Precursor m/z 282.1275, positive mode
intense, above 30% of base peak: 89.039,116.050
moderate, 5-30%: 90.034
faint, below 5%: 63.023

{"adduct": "[M+H]+", "neutral_mass": "281.1198", "candidate_formulas": "C13H19N3O2S (+1.5 ppm), C18H16FNO (-4.9 ppm), C15H20ClNO2 (+7.0 ppm), C14H20NO3P (+7.6 ppm); 20 CHNOPSFCl formulas within 10 ppm", "formula": "C13H19N3O2S", "precursor_ion": "C13H20N3O2S+", "smiles": "CCCC(N)CNS(=O)(=O)Cc1cccc(C#N)c1", "instrument": "Bruker timsTOF Pro 2", "collision_energy": "60 eV", "ccs": "169.5"}
